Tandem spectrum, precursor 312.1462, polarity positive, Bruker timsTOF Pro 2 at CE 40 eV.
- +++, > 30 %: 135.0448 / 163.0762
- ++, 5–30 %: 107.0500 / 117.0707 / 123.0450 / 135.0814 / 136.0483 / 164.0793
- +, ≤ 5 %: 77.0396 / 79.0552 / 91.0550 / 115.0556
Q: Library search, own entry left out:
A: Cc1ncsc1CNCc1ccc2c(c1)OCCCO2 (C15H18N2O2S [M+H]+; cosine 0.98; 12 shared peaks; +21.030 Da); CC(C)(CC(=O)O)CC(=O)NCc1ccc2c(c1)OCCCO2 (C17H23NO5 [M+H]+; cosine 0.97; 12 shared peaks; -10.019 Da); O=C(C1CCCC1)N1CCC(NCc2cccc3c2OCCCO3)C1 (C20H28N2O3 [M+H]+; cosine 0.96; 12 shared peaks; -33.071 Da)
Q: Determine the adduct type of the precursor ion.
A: [M+H]+
Q: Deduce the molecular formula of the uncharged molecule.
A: C16H17N5O2
Q: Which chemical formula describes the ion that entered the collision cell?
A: C16H18N5O2+
Q: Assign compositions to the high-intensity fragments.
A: 163.0762 C10H11O2+; 135.0448 C8H7O2+; 123.0450 C7H7O2+
Q: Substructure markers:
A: 107.0500 = hydroxybenzyl, 91.0550 = benzyl/tropylium, 77.0396 = phenyl
Q: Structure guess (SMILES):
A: Cn1cc2c(NCc3ccc4c(c3)OCCCO4)ncnc2n1
Q: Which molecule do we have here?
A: N-[(3,4-dihydro-2H-1,5-benzodioxepin-7-yl)methyl]-2-methyl-2H-pyrazolo[3,4-d]pyrimidin-4-amine
